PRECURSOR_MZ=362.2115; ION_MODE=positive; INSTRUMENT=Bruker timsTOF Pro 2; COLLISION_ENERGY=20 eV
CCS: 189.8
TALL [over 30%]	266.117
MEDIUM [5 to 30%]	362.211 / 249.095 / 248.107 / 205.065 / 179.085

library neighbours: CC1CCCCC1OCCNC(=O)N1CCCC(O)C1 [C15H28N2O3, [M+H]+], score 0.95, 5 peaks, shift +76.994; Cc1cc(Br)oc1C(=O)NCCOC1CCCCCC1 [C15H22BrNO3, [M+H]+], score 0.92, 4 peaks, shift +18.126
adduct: [M+H]+
candidate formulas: C16H31N3O4S (+1.9 ppm), C19H30F3NS (-2.4 ppm), C11H29F2N7O2S (-8.1 ppm); 36 CHNOPSFCl formulas within 10 ppm
formula: C16H31N3O4S
fragments: 266.117 C9H20N3O4S+, 248.107 C9H18N3O3S+, 179.085 C6H15N2O2S+
groups: sulfonamide, urea, piperidine
smiles: S(N)(=O)(=O)CC1CCN(C(=O)NCCOC2CCCCCC2)CC1
